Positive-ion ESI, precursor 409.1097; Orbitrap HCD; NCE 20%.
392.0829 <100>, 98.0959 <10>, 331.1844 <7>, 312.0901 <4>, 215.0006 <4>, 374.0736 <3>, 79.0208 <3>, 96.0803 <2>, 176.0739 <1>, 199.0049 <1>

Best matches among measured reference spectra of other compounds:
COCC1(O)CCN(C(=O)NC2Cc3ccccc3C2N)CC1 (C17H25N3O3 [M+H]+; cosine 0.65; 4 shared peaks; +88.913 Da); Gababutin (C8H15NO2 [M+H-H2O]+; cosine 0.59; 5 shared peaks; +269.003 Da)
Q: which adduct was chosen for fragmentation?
[M+NH4]+
Which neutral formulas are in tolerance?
C15H21NO7S2 (-0.2 ppm), C10H20Cl2FN7O2S (-0.4 ppm), C13H18ClF4N3O2S (+3.7 ppm), C16H9N9O4 (-4.8 ppm); 88 CHNOPSFCl formulas within 5 ppm
What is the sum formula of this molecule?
C15H21NO7S2
Top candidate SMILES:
COc1ccc(S(=O)(=O)N2CCCC(S(C)(=O)=O)CC2)cc1C(=O)O
